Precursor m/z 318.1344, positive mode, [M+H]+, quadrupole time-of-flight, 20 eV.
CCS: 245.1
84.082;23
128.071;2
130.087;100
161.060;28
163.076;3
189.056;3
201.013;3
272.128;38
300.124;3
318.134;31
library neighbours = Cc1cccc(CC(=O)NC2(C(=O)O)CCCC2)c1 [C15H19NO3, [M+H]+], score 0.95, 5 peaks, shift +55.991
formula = C17H19NO5
fragments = 272.128 C16H18NO3+, 161.060 C10H9O2+, 130.087 C6H12NO2+
neutral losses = CH2O2 (formic acid (or H2O + CO)) to 272.128
smiles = C1CCCN(C(=O)Cc2coc3cc(OC)ccc23)C1C(=O)O
